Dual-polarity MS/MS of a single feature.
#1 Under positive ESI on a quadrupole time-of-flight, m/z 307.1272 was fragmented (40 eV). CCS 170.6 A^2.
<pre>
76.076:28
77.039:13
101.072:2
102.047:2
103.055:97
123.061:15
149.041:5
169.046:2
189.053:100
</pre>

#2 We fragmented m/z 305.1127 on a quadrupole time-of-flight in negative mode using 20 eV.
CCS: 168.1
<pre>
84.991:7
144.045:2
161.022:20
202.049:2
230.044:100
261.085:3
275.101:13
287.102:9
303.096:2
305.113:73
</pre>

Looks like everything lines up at 306.1199 from 307.1272 as [M+H]+; 306.1200 from 305.1127 as [M-H]- neutral.
FORMULA	C13H17F3N2O3
FRAGMENTS	from the [M+H]+ precursor, 189.053 C9H8F3O+; 103.055 C8H7+; 76.076 C3H10NO+
SMILES	CC(NC(=O)N(C)CCO)c1ccc(OC(F)(F)F)cc1
